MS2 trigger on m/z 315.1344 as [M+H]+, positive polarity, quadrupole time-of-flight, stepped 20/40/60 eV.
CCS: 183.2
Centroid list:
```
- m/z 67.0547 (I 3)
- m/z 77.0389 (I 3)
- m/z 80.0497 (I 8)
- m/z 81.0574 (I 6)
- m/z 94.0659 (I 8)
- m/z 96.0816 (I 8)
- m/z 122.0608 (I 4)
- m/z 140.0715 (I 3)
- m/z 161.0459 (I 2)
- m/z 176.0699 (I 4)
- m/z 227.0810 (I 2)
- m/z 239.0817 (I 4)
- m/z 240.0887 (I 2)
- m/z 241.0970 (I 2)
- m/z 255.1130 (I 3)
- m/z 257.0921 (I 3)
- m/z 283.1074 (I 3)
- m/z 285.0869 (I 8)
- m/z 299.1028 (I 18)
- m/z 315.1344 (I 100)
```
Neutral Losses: CH4O (methanol) to 283.1074
Formula: C17H18N2O4
Smiles: COc1ccc(C=Cc2ncc(C(=O)O)c(C(C)C)n2)cc1O
Name: 2-[2-(3-hydroxy-4-methoxyphenyl)ethenyl]-4-(propan-2-yl)pyrimidine-5-carboxylic acid
